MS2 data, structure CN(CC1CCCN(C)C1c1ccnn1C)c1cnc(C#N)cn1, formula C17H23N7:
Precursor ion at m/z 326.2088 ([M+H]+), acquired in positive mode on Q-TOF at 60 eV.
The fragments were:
+++, 30-100%: 106.041 [C5H4N3+]; 120.057 [C6H6N3+]; 147.067 [C7H7N4+]. ++, 5-30%: 77.014 [C4HN2+]; 79.030 [C4H3N2+]; 93.045 [C5H5N2+]; 94.041; 95.062 [C5H7N2+]; 96.081 [C6H10N+]; 104.025 [C5H2N3+]; 110.097 [C7H12N+]; 121.053 [C5H5N4+].
